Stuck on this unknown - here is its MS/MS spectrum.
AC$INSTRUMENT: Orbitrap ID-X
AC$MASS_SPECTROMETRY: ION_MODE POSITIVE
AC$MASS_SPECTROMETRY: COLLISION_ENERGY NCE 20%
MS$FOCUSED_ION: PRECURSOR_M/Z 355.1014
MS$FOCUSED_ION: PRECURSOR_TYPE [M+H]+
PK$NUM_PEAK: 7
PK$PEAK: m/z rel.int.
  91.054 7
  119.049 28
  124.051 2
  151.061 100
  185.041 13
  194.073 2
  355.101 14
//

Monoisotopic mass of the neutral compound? 354.0940. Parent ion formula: C15H14F3N4O3+. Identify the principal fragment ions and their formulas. 185.041 C9H7F2O2+, 151.061 C6H7N4O+, 119.049 C8H7O+, 91.054 C7H7+. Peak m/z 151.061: C6H7N4O+. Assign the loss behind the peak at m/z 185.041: C6H7FN4O. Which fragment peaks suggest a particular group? 91.054 = benzyl/tropylium. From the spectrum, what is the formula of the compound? C15H13F3N4O3. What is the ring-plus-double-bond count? 10. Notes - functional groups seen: alcohol; benzene ring; pyrimidine; trifluoromethyl. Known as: 2-({3-methyl-[1,2]oxazolo[5,4-d]pyrimidin-4-yl}amino)-2-[2-(trifluoromethoxy)phenyl]ethan-1-ol. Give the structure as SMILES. FC(F)(F)Oc1ccccc1C(CO)Nc1ncnc2onc(C)c12.
